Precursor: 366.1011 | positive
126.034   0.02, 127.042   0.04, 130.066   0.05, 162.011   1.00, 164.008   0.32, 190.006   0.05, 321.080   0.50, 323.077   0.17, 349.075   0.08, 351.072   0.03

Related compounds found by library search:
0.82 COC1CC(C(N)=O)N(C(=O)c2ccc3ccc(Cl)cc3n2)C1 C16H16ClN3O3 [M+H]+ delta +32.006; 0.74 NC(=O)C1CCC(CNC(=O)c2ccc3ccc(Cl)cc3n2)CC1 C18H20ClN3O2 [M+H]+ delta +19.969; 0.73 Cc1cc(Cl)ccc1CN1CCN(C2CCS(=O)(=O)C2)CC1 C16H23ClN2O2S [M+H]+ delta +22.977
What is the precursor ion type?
[M+H]+
Neutral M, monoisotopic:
365.0931
Formula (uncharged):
C20H16ClN3O2
Which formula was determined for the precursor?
C20H17ClN3O2+
What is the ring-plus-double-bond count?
14
Functional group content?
amide; benzene ring; pyridine; aryl chloride
Suggested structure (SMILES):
NC(=O)C1Cc2ccccc2CN1C(=O)c1ccc2ccc(Cl)cc2n1
Identify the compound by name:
(3S)-2-(7-chloroquinoline-2-carbonyl)-1,2,3,4-tetrahydroisoquinoline-3-carboxamide
MS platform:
Bruker timsTOF Pro 2
Collision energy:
stepped 20/40/60 eV
Collision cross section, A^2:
183.2
